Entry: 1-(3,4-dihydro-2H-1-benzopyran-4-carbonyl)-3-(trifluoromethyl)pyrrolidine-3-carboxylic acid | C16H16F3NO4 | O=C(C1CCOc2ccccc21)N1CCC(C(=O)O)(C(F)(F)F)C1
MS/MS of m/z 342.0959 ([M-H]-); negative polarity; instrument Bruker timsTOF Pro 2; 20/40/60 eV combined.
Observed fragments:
298.1067; 76 | 278.1003; 999 | 238.0882; 73 | 159.0459; 168 | 158.0616; 23 | 133.0663; 97 | 131.0504; 52
CCS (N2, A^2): 174.3
